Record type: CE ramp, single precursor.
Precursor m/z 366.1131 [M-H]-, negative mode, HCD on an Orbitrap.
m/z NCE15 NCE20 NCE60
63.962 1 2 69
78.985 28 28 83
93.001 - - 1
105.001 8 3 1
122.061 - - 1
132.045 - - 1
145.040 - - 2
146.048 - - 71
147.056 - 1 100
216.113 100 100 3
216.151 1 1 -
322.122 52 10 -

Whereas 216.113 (C12H14N3O-) is the most intense fragment under gentle conditions, 147.056 (C8H7N2O-) prevails under harsh ones.
FORMULA: C16H21N3O5S
SMILES: c12cc(C)ccc1oc(N1CCN(CCS(=O)(=O)CC(=O)O)CC1)n2
